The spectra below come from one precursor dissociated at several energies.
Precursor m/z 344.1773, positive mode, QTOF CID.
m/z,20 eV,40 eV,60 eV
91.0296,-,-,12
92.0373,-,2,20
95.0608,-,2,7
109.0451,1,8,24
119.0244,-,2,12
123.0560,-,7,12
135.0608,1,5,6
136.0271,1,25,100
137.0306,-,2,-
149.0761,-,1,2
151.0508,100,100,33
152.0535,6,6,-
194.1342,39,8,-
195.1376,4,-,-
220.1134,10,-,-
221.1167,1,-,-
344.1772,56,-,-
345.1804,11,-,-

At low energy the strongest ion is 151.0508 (C7H7N2O2+), but at high energy 136.0271 (C6H4N2O2+) outgrows it.
adduct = [M+H]+
fragments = 194.1342 C12H17FN+; 151.0508 C7H7N2O2+; 136.0271 C6H4N2O2+; 119.0244 C6H3N2O+; 109.0451 C7H6F+; 92.0373 C5H4N2+; 91.0296 C5H3N2+
formula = C19H22FN3O2
smiles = COc1ncccc1NC(=O)N1CCC(Cc2cccc(F)c2)CC1
